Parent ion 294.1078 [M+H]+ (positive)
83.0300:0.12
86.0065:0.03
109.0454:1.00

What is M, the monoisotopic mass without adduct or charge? 293.0998. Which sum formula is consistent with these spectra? C14H16FN3OS. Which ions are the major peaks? 109.0454 C7H6F+. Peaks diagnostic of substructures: 109.0454 = fluorobenzyl. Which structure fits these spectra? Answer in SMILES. CN(CC(=O)N(C)c1nccs1)Cc1cccc(F)c1. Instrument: Bruker timsTOF Pro 2. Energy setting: 60 eV. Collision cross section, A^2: 163.8.
